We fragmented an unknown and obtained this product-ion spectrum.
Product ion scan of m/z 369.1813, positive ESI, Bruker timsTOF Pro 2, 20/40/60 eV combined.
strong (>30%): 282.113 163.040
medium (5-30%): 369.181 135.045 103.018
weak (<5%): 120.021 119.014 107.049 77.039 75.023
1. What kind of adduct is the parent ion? [M+H]+
2. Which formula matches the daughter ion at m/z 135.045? C8H7O2+
3. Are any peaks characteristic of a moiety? 77.039 = phenyl
4. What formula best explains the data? C21H24N2O4
5. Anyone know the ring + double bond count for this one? 11
6. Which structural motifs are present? ester; amide; methoxy; tertiary amine; benzene ring; morpholine
7. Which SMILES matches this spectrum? C1CN(Cc2ccc(CNC(=O)c3ccc(C(=O)OC)cc3)cc2)CCO1
